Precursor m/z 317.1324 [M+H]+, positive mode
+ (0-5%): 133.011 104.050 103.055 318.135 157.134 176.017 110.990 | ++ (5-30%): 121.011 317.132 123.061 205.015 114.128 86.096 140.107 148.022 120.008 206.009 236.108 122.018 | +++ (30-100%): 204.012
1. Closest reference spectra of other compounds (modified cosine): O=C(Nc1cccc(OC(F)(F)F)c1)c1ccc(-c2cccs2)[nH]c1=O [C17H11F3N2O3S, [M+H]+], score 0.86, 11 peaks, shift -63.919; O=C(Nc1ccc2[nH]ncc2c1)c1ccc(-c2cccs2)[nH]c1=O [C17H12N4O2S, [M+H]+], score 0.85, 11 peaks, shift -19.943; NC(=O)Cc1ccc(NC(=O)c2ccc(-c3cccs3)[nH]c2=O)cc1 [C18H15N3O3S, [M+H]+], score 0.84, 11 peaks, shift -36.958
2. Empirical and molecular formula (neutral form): C17H20N2O2S
3. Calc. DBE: 9
4. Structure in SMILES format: CCC1CCCCN1C(=O)c1ccc(-c2cccs2)[nH]c1=O
5. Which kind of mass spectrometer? Bruker timsTOF Pro 2
6. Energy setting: stepped 20/40/60 eV
7. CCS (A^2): 174.4
